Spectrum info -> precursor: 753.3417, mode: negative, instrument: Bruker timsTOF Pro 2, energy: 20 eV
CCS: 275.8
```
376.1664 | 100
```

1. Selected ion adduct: [2M-H]-
2. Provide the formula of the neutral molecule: C22H23N3O3
3. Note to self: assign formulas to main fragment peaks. 376.1664 C22H22N3O3-
